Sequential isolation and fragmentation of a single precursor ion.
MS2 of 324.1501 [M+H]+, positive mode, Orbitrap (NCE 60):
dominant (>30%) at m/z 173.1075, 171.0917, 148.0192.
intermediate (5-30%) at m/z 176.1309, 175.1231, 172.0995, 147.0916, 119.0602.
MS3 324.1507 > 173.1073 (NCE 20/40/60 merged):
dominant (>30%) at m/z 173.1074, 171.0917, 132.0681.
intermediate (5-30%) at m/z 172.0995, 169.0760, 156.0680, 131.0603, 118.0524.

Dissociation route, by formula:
C19H19FN3O+ -(C8H6FNO)-> C11H13N2+
Question: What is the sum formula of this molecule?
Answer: C19H18FN3O
Question: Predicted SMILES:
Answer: N#Cc1ccc(C(=O)Nc2ccccc2N2CCCCC2)c(F)c1
